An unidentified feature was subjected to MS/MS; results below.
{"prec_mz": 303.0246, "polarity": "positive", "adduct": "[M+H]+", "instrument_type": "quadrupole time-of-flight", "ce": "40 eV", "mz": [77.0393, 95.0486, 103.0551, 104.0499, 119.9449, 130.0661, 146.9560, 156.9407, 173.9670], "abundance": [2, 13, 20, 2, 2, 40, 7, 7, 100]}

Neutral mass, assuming [M+H]+: 303.0246 - 1.0073 = 302.0173 Da.
Allowing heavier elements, C13H11BrN4 fits at +2.0 ppm (RDBE 10).
My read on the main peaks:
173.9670 C4H5BrN3+, loss of C9H7N
156.9407 C4H2BrN2+, loss of C9H10N2
130.0661 C9H8N+, loss of C4H4BrN3
103.0551 C8H7+, loss of C5H5BrN4
95.0486 C4H5N3+, loss of C9H7BrN
Proposed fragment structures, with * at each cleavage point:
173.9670 *Nc1ncc(Br)cn1
156.9407 *c1ncc(Br)cn1
130.0661 *C(C)c1ccc(C#N)cc1
103.0551 *c1ccc(C(*)C)cc1
So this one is 4-{1-[(5-bromopyrimidin-2-yl)amino]ethyl}benzonitrile, C13H11BrN4, with SMILES CC(Nc1ncc(Br)cn1)c1ccc(C#N)cc1.
WARNING: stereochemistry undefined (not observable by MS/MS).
